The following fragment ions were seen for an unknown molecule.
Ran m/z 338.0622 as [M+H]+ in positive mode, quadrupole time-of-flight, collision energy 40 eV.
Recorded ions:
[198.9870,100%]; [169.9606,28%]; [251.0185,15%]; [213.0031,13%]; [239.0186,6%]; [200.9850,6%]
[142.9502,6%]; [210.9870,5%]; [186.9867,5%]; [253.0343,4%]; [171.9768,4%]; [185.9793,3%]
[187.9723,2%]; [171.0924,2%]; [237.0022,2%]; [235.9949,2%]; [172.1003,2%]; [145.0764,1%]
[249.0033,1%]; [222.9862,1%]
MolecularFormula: C13H16BrN5O. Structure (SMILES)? Cc1nc(N2CCC(O)(Cn3ccnn3)C2)ccc1Br.
